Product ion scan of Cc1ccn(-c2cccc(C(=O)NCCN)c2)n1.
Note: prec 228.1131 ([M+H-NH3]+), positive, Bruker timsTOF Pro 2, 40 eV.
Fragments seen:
77.0394/3|89.0394/7|90.0341/6|103.0544/7|116.0500/70|117.0451/10|118.0522/6|128.0504/4|128.0623/4|130.0654/32|131.0609/3|142.0524/9|155.0603/9|156.0680/16|157.0766/100|184.0892/2|185.0717/21|228.1125/3
